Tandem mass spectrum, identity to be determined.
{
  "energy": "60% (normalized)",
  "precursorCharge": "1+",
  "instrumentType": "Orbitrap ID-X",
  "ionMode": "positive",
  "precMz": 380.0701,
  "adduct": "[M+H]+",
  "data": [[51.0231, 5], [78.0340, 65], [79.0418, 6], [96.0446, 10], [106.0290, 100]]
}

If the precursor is [M+H]+, then M = 380.0701 - 1.0073 = 379.0628 Da.
Accurate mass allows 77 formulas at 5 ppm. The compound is C19H13N3O4S (+0.4 ppm, 15 rings plus double bonds).
Subformula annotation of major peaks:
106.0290 C6H4NO+, loss of C13H10N2O3S
96.0446 C5H6NO+, loss of C14H8N2O3S
79.0418 C5H5N+, loss of C14H9N2O4S
78.0340 C5H4N+, loss of C14H10N2O4S
Answer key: 4-[(1,1-dioxido-1,2-benzisothiazol-3-yl)amino]phenyl nicotinate (C19H13N3O4S); SMILES c1ccc2c(c1)S(=O)(=O)N=C2Nc1ccc(OC(=O)c2cccnc2)cc1
